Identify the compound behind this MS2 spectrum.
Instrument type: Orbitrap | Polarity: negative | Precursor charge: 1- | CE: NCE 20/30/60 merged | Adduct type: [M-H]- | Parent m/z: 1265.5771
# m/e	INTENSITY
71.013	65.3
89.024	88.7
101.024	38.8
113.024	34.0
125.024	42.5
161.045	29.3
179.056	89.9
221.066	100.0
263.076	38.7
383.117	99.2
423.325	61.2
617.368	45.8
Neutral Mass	1266.5881
Precursor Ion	C59H93O29-
Formula	C59H94O29
Smiles	CC1(C)CCC2(C(=O)OC3OC(COC4OC(CO)C(O)C(O)C4OC4OC(CO)C(O)C(O)C4O)C(O)C(OC4OC(CO)C(O)C(O)C4O)C3O)CCC3(C)C(=CCC4C5(C)CCC(OC6OCC(O)C(O)C6O)C(C)(C(=O)O)C5CCC43C)C2C1
